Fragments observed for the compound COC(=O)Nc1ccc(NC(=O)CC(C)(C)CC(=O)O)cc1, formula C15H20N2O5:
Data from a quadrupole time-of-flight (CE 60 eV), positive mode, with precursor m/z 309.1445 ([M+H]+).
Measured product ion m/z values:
77.0395:7 78.0351:5 80.0506:20 83.0501:32 90.0344:7 92.0501:8 93.0579:12 94.0657:72 104.0499:7 106.0293:17 106.0522:5 107.0608:54 121.0766:100 122.0606:15 132.0452:5 133.0403:99 135.0561:22 165.0665:52 175.0877:6 189.1033:6
CCS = 176.3
